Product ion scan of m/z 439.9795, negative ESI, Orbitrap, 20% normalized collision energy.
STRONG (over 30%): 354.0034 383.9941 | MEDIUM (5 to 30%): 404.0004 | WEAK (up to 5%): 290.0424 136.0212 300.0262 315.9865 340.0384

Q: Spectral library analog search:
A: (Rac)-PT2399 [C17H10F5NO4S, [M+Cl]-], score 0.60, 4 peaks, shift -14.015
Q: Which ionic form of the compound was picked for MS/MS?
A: [M+Cl]-
Q: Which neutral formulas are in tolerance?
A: C14H12ClNO11 (+0.5 ppm), C16H8F5NO4S (+1.7 ppm), C11H17FNO8PS2 (-4.0 ppm); 115 CHNOPSFCl formulas within 5 ppm
Q: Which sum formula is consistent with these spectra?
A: C16H8F5NO4S
Q: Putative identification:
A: HIF-2alpha-IN-1
Q: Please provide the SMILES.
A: Fc1cc(C#N)cc(Oc2ccc3c(c2C(F)F)C(O)C(F)(F)S3(=O)=O)c1
